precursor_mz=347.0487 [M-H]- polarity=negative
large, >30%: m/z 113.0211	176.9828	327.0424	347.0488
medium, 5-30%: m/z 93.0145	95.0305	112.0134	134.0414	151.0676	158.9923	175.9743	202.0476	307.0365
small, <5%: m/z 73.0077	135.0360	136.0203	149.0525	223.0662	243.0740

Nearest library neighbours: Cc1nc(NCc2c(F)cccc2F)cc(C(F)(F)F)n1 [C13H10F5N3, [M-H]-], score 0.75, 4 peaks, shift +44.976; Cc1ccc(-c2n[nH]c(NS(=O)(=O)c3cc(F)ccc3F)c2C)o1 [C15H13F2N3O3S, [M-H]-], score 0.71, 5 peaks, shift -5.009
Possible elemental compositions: C14H12F4N2O2S (+1.2 ppm), C12H14F5O4P (+2.8 ppm), C9H13ClF4N6S (+3.7 ppm), C9H8ClF3N10 (-4.1 ppm), C9H15F2N2O8P (+7.4 ppm); 134 CHNOPSFCl formulas within 10 ppm
Identify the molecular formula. C14H12F4N2O2S
Enter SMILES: c1(C(N)CNS(=O)(=O)c2cccc(F)c2F)ccc(F)cc1F
Instrument: Bruker timsTOF Pro 2
Energy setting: 20/40/60 eV combined
CCS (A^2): 170.2
